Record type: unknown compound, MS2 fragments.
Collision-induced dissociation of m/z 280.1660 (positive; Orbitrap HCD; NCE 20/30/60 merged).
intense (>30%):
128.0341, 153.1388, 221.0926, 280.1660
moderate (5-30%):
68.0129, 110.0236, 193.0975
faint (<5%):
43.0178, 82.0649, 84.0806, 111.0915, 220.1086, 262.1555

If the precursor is [M+H]+, then M = 280.1660 - 1.0073 = 279.1587 Da.
Considering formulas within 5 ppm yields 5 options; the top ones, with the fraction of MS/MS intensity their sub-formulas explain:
C14H21N3O3 +1.5 ppm, 100%
C12H23F2N3S +2.3 ppm, 82%
C11H22FN3O4 -2.5 ppm, 32%
C9H22ClN7O +4.6 ppm, 36%
Since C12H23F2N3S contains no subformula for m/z 68.0129, and C14H21N3O3 yields C3H2NO+, the latter is preferred.
Scoring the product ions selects C14H21N3O3 (mass error +1.5 ppm, RDBE 6).
Interpretation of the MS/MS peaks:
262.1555 C14H20N3O2+, loss of water (H2O)
221.0926 C11H13N2O3+, loss of C3H9N
193.0975 C10H13N2O2+, loss of C4H9NO
153.1388 C9H17N2+, loss of C5H5NO3
110.0236 C5H4NO2+, loss of C9H18N2O
84.0806 C5H10N+, loss of C9H12N2O3; tetrahydropyridinium (piperidine type)
68.0129 C3H2NO+, loss of C11H20N2O2
Structural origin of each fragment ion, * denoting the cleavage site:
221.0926 *C(=O)C1CCCN(C(=O)c2ncoc2C)C1
193.0975 *C1CCCN(C(=O)c2ncoc2C)C1
110.0236 *C(=O)c1ncoc1C
84.0806 *C1CCCN(*)C1
Which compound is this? 1-(5-methyl-1,3-oxazole-4-carbonyl)-N-propylpiperidine-3-carboxamide, C14H21N3O3, SMILES CCCNC(=O)C1CCCN(C(=O)c2ncoc2C)C1.
